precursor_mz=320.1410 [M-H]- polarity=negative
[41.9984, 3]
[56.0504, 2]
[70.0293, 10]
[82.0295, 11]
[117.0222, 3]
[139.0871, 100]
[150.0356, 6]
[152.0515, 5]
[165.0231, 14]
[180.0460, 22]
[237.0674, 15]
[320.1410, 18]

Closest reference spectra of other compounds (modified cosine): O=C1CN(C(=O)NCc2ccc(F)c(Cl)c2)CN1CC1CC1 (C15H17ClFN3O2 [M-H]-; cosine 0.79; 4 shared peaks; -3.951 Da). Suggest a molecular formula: C16H20FN3O3. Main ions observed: 165.0231 C8H4FNO2-, 150.0356 C8H5FNO-, 139.0871 C7H11N2O-, 82.0295 C4H4NO-, 70.0293 C3H4NO-. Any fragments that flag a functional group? 41.9984 = cyanate. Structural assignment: O(C)c1cc(F)cc(CNC(=O)N2CCN(C3CC3)C(=O)C2)c1. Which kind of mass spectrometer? Orbitrap ID-X, MSn scans merged into one pseudo-MS2. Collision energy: NCE 20/30/40/60 merged.
